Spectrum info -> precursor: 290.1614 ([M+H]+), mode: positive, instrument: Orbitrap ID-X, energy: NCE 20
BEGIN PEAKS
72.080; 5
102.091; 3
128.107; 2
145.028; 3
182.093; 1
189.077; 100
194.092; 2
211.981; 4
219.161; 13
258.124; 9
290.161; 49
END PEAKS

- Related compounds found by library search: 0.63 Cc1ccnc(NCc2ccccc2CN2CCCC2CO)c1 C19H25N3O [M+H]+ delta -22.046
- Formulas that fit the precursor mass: C14H19N5O2 (+0.9 ppm), C11H20FN5O3 (-3.1 ppm), C9H20ClN9 (+3.8 ppm); 7 CHNOPSFCl formulas within 5 ppm
- Deduce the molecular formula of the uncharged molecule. C14H19N5O2
- Please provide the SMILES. COCCN1CCN(c2nccc3c(=O)[nH]cnc23)CC1
